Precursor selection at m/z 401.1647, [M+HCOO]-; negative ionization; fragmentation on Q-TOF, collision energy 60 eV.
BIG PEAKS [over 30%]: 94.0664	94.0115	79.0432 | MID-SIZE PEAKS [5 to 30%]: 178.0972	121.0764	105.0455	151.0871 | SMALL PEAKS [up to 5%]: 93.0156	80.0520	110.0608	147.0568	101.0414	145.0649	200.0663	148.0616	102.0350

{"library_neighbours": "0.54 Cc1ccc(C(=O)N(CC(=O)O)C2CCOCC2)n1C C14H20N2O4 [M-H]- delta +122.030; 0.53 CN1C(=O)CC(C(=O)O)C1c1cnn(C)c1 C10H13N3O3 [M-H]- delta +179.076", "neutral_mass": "356.1660", "formula": "C16H22F2N4O3", "fragments": "178.0972 C9H12N3O-; 151.0871 C8H11N2O-; 121.0764 C7H9N2-; 105.0455 C6H5N2-; 94.0664 C6H8N-; 94.0115 C2H2F2NO-", "rdbe": "7", "smiles": "CNC(=O)C1CN(C(=O)C(F)(F)C2(O)CCC2)CC1c1cnn(C)c1"}
